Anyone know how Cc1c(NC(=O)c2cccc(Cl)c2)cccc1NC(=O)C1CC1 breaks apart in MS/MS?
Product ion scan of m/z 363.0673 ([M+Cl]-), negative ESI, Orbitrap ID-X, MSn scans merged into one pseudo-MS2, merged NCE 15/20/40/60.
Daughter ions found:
major, >30%	215.083 327.090
moderate, 5-30%	147.056 197.072 309.080
minor, <5%	41.998 111.001 241.054
